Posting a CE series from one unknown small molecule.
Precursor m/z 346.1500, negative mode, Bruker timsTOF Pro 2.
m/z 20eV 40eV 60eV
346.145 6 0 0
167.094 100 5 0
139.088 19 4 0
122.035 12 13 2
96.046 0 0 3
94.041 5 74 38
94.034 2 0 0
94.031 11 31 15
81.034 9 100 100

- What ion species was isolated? [M-H]-
- What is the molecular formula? C14H20F3N5O2
- Name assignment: 2-(3-{[(2-cyclopropyl-1,1,1-trifluoropropan-2-yl)carbamoyl]amino}-1H-pyrazol-1-yl)-N,N-dimethylacetamide
- Please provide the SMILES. CN(C)C(=O)Cn1ccc(NC(=O)NC(C)(C2CC2)C(F)(F)F)n1
